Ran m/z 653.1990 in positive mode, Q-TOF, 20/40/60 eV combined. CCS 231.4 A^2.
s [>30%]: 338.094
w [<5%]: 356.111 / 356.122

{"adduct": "[2M+Na]+", "formula": "C16H17N3O2S", "precursor_ion": "C32H34N6NaO4S2+"}
